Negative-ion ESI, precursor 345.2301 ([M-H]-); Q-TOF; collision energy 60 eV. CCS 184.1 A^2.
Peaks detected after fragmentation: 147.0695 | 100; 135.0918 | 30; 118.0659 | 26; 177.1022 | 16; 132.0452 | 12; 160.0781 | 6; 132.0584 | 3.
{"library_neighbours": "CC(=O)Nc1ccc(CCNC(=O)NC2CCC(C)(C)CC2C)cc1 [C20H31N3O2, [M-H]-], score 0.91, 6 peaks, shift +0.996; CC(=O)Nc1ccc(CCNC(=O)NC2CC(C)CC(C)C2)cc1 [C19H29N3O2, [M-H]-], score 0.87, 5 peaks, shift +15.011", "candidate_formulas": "C12H30N10S (-0.5 ppm), C19H30N4O2 (+1.4 ppm), C19H38OS2 (+2.8 ppm), C19H35FO2S (+9.2 ppm); 17 CHNOPSFCl formulas within 10 ppm", "formula": "C19H30N4O2", "fragments": "177.1022 C10H13N2O-, 135.0918 C8H11N2-, 118.0659 C8H8N-", "smiles": "C(CNC(=O)NC1CCN(CCC)CC1)c1ccc(NC(C)=O)cc1"}
